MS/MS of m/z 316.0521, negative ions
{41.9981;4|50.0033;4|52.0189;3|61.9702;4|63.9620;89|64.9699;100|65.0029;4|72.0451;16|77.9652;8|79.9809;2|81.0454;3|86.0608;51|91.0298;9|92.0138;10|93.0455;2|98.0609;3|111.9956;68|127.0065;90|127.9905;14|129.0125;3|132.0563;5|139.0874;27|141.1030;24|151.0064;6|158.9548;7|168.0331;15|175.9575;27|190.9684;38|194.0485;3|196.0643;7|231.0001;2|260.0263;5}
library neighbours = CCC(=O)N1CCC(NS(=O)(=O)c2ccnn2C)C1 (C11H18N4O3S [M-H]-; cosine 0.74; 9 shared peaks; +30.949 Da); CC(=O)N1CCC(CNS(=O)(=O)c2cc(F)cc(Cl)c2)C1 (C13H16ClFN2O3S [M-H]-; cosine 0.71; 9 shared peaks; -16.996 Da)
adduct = [M-H]-
neutral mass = 317.0601
candidate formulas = C13H9ClFN7 (+0.6 ppm), C12H16ClN3O3S (-2.3 ppm), C14H17Cl2NO3 (+2.6 ppm), C11H13F5NO2P (-3.2 ppm); 33 CHNOPSFCl formulas within 5 ppm
formula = C12H16ClN3O3S
fragments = 190.9684 C5H4ClN2O2S-; 111.9956 C5H3ClN-; 86.0608 C4H8NO-; 64.9699 HO2S-; 63.9620 O2S-
groups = amide; sulfonamide; pyridine; pyrrolidine; aryl chloride
smiles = CCC(=O)N1CCC(NS(=O)(=O)c2cncc(Cl)c2)C1
instrument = Orbitrap ID-X
collision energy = NCE 60%
